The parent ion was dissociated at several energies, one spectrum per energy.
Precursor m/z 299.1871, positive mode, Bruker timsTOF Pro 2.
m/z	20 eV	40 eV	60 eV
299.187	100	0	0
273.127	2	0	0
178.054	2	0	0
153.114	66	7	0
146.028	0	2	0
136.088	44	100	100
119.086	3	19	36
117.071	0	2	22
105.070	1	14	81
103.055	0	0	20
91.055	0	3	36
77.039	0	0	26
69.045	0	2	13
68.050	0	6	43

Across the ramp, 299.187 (C17H23N4O+) is the base peak at the low end and 136.088 (C7H10N3+) at the high end.
Adduct	[M+H]+
Fragments	153.114 C7H13N4+; 136.088 C7H10N3+; 119.086 C9H11+; 117.071 C9H9+; 105.070 C8H9+; 103.055 C8H7+; 91.055 C7H7+; 77.039 C6H5+
Formula	C17H22N4O
Smiles	Cc1cccc(CCC(=O)NC2CCCn3nc(C)nc32)c1
